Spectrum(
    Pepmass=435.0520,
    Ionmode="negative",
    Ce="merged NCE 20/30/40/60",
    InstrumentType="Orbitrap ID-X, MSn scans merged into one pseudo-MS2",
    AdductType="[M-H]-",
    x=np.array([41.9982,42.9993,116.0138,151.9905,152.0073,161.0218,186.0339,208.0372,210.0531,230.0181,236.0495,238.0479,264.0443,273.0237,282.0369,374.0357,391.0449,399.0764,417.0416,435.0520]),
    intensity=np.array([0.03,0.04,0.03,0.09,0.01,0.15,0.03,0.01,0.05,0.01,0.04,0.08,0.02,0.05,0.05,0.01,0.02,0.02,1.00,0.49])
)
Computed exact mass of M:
436.0609
Which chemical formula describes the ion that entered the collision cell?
C19H12BClF3N2O4-
Can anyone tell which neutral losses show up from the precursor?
H2O (water) to 417.0416
Indicative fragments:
41.9982 = cyanate
Molecular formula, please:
C19H13BClF3N2O4
How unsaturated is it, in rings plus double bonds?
13
What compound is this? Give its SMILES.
O=C(Nc1ccc(Cl)cc1B(O)O)c1ccc(Oc2ccc(C(F)(F)F)cc2)nc1
Name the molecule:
HSL-IN-1
